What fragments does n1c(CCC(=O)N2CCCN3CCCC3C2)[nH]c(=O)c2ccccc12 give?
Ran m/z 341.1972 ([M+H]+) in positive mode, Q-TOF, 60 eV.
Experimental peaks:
77.0389:23,
84.0806:33,
92.0499:58,
98.0966:66,
113.1074:28,
120.0448:66,
130.0655:107,
132.0448:122,
139.1236:31,
141.1391:50,
144.0442:22,
145.0403:20,
155.0607:90,
173.0717:999,
201.0670:156
CCS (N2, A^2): 176.4
